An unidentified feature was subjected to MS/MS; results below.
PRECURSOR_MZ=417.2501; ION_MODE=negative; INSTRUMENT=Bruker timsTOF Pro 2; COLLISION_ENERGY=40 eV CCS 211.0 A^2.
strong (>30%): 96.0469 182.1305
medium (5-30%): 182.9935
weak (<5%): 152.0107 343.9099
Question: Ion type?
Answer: [M+HCOO]-
Question: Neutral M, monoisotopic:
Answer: 372.2525
Question: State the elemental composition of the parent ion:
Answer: C22H33N4O4-
Question: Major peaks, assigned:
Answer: 182.1305 C9H16N3O-, 96.0469 C5H6NO-
Question: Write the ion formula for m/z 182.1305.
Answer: C9H16N3O-
Question: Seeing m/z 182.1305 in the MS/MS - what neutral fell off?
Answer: C13H17NO3
Question: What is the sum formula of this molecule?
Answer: C21H32N4O2
Question: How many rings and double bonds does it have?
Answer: 8
Question: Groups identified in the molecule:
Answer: amide, tertiary amine, urea, benzene ring, piperazine
Question: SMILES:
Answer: CC(C)(C)c1ccc(CNC(=O)N2CCN(CC(=O)NC3CC3)CC2)cc1
